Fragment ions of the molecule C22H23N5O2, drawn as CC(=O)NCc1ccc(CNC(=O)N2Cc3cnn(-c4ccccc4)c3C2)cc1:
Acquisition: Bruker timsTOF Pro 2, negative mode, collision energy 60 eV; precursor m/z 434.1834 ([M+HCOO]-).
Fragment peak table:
116.0496(9) (C8H6N-)
118.0648(15) (C8H8N-)
128.0507(11) (C9H6N-)
130.0669(100) (C9H8N-)
143.0609(12) (C9H7N2-)
157.0763(45) (C10H9N2-)
160.0767(16) (C10H10NO-)
168.0554(11) (C10H6N3-)
CCS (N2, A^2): 205.6
